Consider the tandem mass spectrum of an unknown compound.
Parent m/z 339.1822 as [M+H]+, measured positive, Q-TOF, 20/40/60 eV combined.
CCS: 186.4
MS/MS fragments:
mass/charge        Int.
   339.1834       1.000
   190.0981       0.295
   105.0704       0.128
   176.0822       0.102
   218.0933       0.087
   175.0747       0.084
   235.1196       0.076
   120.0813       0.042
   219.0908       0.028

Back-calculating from [M+H]+, 339.1822 - 1.0073 yields a neutral mass of 338.1749 Da.
Accurate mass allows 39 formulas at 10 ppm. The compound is C19H22N4O2 (+1.9 ppm, 11 rings plus double bonds).
Annotated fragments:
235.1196 C11H15N4O2+, loss of C8H8
218.0933 C11H12N3O2+, loss of C8H11N
190.0981 C10H12N3O+, loss of C9H11NO
176.0822 C9H10N3O+, loss of C10H13NO
120.0813 C8H10N+, loss of C11H13N3O2
105.0704 C8H9+, loss of C11H14N4O2
The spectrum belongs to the C19H22N4O2 compound Cc1nc2c(c(C)c1CC(=O)NC(C)c1ccccc1)c(=O)[nH]n2C.
